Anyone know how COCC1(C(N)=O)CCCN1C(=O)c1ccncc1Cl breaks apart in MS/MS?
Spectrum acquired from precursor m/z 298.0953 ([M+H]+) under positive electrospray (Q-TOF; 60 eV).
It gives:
{(67.0426,5%) "C4H5N+"|(76.0190,2%) "C5H2N+"|(78.0346,43%) "C5H4N+"|(80.0503,8%) "C5H6N+"|(82.0658,39%) "C5H8N+"|(84.9849,7%)|(85.0655,4%) "C5H9O+"|(86.0609,4%) "C4H8NO+"|(87.0004,3%)|(96.0451,2%) "C5H6NO+"|(111.9956,13%) "C5H3ClN+"|(113.0032,100%)|(114.0108,83%) "C5H5ClN+"|(114.0918,23%) "C6H12NO+"|(119.0609,3%) "C7H7N2+"|(129.0216,4%) "C5H6ClN2+"|(139.9902,3%) "C6H3ClNO+"}
